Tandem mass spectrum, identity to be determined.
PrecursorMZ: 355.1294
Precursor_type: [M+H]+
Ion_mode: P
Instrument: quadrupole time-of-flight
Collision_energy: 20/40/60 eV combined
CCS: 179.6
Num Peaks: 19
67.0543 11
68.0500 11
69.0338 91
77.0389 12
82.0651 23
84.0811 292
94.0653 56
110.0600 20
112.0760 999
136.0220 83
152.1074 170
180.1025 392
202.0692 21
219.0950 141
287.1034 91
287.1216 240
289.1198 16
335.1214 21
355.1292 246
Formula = C17H20F2N2O2S
Smiles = O=C(Nc1ccccc1SC(F)F)C1CCN(C(=O)C2CC2)CC1
